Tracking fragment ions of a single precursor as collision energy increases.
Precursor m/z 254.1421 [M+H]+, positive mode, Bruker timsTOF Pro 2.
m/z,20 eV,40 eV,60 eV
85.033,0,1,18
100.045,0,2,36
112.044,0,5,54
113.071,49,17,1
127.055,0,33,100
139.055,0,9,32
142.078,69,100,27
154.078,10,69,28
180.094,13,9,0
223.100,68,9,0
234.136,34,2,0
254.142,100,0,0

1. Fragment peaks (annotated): 234.136 C11H16N5O+, 223.100 C10H12FN4O+, 180.094 C9H11FN3+, 154.078 C7H9FN3+, 142.078 C6H9FN3+, 113.071 C5H9N2O+, 112.044 C5H5FN2+
2. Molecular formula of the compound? C11H16FN5O
3. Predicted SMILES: CCc1ncnc(N2CC(NC(=O)NC)C2)c1F
